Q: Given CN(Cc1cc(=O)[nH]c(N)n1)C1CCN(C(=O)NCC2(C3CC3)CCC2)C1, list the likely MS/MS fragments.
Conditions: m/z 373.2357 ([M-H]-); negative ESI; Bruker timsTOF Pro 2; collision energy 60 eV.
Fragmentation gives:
Major: 180.1144 | Moderate: 83.0260 123.0443 222.1369 | Minor: 106.0419 120.0203 135.0439 179.1307
Ion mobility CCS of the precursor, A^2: 190.9
